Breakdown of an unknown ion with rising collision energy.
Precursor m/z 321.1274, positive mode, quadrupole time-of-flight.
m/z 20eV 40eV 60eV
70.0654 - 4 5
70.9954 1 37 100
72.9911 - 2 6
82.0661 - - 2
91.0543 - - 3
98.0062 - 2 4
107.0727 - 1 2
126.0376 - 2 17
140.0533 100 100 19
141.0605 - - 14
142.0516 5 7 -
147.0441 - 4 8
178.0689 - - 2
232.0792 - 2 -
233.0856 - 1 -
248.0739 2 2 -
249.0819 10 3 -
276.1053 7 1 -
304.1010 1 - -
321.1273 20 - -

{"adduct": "[M+H]+", "fragments": "141.0605 C7H11NS+; 140.0533 C7H10NS+; 126.0376 C6H8NS+", "formula": "C16H20N2O3S", "smiles": "CC(Oc1ccc(OCc2csc(C(C)C)n2)cc1)C(N)=O", "name": "2-(4-{[2-(propan-2-yl)-1,3-thiazol-4-yl]methoxy}phenoxy)propanamide"}
